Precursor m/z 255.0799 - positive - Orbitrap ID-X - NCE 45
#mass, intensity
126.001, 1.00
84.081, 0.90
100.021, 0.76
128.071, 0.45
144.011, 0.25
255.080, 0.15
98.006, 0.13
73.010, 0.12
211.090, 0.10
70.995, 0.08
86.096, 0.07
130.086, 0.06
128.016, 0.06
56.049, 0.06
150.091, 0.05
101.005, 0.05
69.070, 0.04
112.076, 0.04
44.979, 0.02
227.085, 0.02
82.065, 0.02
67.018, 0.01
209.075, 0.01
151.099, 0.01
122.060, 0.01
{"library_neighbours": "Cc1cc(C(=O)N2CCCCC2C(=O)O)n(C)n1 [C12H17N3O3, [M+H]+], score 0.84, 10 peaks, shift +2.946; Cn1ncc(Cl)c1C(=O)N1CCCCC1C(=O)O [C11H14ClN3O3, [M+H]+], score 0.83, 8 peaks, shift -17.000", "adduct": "[M+H]+", "formula": "C11H14N2O3S", "fragments": "211.090 C10H15N2OS+, 130.086 C6H12NO2+, 128.071 C6H10NO2+, 126.001 C5H4NOS+, 100.021 C4H6NS+, 98.006 C4H4NS+, 86.096 C5H12N+, 84.081 C5H10N+", "neutral_losses": "CO2 (carbon dioxide) to 211.090", "smiles": "Cc1ncsc1C(=O)N1CCCCC1C(=O)O"}
